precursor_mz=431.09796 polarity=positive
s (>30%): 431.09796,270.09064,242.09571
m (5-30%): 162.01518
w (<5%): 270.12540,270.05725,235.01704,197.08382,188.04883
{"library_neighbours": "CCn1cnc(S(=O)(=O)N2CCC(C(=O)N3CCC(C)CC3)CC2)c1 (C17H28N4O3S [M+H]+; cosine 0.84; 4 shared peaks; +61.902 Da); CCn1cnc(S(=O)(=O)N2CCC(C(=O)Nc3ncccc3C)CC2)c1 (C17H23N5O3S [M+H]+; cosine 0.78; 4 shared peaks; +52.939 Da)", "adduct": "[M+H]+", "formula": "C15H22N6O3S3", "groups": "amide; sulfonamide; thioether; piperidine; imidazole", "name": "1-[(1-ETHYL-1H-IMIDAZOL-4-YL)SULFONYL]-N-[5-(ETHYLSULFANYL)-1,3,4-THIADIAZOL-2-YL]PIPERIDINE-4-CARBOXAMIDE", "smiles": "CCSc1nnc(NC(=O)C2CCN(S(=O)(=O)c3cn(CC)cn3)CC2)s1", "instrument": "Orbitrap ID-X", "collision_energy": "20% (normalized)"}
